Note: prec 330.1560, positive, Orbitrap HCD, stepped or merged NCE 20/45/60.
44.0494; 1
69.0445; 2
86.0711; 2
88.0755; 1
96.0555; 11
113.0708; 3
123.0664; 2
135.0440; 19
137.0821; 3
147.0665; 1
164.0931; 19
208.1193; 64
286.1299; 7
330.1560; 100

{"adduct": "[M+H]+", "candidate_formulas": "C16H19N5O3 (-0.2 ppm), C12H23F3N3O2P (+2.2 ppm), C10H25Cl2N7O (-3.2 ppm), C15H23NO7 (+3.9 ppm), C13H25F2NO4S (+4.5 ppm); 19 CHNOPSFCl formulas within 5 ppm", "formula": "C16H19N5O3", "diagnostic_ions": "135.0440 = methylenedioxybenzyl or methoxybenzoyl", "smiles": "Nc1nc(N2CCOCC2)nc(N)c1Cc1ccc2c(c1)OCO2"}
